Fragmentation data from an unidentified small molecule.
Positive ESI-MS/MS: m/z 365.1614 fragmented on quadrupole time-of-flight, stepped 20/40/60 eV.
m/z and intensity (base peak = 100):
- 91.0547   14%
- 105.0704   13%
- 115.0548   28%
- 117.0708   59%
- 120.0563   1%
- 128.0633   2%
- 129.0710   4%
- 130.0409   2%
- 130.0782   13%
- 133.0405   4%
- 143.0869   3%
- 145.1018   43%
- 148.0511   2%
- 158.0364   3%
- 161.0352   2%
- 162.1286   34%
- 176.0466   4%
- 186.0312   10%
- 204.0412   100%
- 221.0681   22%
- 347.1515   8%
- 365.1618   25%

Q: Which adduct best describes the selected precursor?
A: [M+H]+
Q: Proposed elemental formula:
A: C20H20N4O3
Q: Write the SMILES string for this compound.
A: Cc1ccccc1C1(CNC(=O)c2cc(C)c3c(=O)[nH]c(O)nc3n2)CC1
